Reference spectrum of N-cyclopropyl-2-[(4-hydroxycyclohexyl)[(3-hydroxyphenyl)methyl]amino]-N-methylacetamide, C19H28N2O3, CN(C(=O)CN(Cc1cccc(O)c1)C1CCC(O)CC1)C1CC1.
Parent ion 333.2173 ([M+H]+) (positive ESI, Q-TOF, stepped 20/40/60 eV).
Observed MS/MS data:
Ion m/z   Rel. Int.
333.2180  91
235.1457  32
234.1500  39
136.0765  19
107.0500  100
81.0708   4
79.0550   5
77.0396   9
CCS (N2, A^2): 182.5
